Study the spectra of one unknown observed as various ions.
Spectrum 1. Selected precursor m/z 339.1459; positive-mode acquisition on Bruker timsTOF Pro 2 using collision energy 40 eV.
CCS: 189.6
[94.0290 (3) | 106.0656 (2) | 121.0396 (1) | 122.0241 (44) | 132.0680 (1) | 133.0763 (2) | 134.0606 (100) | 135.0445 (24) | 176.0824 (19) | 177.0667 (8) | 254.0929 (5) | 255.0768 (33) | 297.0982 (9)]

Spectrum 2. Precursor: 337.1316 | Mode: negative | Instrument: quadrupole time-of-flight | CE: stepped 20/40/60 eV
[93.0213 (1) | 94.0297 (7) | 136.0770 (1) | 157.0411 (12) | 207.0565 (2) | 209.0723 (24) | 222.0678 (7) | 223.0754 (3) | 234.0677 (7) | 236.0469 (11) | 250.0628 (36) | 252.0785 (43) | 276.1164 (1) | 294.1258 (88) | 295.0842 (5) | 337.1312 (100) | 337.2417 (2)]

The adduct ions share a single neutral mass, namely 338.1386 from 339.1459 as [M+H]+, 338.1389 from 337.1316 as [M-H]-.
{"formula": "C18H18N4O3", "fragments": "from the [M-H]- precursor, 295.0842 C15H11N4O3-; 250.0628 C14H8N3O2-; 209.0723 C13H9N2O-; 157.0411 C9H5N2O-; 94.0297 C5H4NO-", "smiles": "Cc1cc(-c2nnco2)ccc1NC(=O)c1ccc(OC(C)C)nc1"}
